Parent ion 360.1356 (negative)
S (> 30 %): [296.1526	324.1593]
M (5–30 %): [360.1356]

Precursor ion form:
[M+Cl]-
Possible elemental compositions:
C15H32ClNS2 (-0.8 ppm), C18H22F3NO (+2.6 ppm), C16H19N7O (+3.4 ppm), C18H25F2NS (-4.2 ppm); 17 CHNOPSFCl formulas within 5 ppm
Composition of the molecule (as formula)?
C16H19N7O
Annotated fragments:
324.1593 C16H18N7O-
Structure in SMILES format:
Cc1cc(C)n(CCNC(=O)c2ccc(C)c(-n3cnnn3)c2)n1
Record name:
EiM08-40251
Which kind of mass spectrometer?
Orbitrap ID-X
Energy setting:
NCE 20
